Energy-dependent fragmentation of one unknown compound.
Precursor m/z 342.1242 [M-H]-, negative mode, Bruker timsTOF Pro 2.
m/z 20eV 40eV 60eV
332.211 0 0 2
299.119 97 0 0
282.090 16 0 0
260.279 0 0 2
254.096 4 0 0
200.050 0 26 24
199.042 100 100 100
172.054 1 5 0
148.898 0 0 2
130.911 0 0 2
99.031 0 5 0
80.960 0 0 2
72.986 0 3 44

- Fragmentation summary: 299.119 C12H19N4O3S-; 282.090 C12H16N3O3S-; 200.050 C7H10N3O2S-
- Elemental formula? C13H21N5O4S
- Annotated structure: CC(C)C(Sc1n[nH]c(=O)n1CC1CCCO1)C(=O)NC(N)=O
